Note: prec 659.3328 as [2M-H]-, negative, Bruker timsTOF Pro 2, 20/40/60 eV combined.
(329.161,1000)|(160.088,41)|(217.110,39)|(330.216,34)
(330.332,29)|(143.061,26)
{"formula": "C17H22N4O3", "rdbe": "9", "groups": "amide, lactam, alcohol, benzene ring, imidazole", "smiles": "O=C(CN1CCCCC(O)C1=O)NCCc1nc2ccccc2[nH]1"}
